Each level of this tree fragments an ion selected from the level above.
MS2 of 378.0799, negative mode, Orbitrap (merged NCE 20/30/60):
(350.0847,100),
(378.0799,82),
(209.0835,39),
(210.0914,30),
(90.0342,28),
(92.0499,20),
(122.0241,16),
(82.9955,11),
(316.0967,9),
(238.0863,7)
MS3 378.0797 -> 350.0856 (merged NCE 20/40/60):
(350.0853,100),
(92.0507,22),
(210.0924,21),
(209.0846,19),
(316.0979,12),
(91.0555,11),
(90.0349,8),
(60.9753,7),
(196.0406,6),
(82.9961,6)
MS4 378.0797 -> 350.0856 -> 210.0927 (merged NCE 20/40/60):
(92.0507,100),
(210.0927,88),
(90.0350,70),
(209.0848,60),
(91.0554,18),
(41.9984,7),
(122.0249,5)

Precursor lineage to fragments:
C21H16NO4S- -(CO)-> C20H16NO3S- -(C6H4O2S)-> C14H12NO-
Which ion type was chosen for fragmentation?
[M-H]-
What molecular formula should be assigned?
C21H17NO4S
Canonical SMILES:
Cc1ccc(C(=O)Nc2cccc(C(=O)OCC(=O)c3cccs3)c2)cc1
